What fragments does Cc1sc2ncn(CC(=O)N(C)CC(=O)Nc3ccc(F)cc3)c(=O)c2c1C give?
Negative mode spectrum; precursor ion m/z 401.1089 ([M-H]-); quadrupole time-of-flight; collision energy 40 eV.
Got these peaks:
|MZ|RelativeIntensity [%]|label|
|:-:|:-:|:-:|
|110.041|33|C6H5FN-|
|179.028|100|C8H7N2OS-|
|181.078|87|C9H10FN2O-|
|192.034|6|C9H5FN2O2-|
|193.043|3|C9H6FN2O2-|
|247.040|3||
|290.060|25|C13H12N3O3S-|
Collision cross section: 200.9
